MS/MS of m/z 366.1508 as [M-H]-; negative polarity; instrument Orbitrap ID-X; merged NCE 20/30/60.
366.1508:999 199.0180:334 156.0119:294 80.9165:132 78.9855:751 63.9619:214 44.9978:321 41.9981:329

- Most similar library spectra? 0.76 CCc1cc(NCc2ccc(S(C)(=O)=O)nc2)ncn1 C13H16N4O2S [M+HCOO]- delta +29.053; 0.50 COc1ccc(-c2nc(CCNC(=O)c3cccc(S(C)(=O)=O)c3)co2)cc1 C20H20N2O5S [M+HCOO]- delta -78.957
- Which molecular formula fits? C17H25N3O4S
- What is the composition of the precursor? C17H24N3O4S-
- Total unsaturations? 7
- Top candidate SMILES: CC(C)CNC(=O)C1CCN(C(=O)c2ccc(S(C)(=O)=O)nc2)CC1
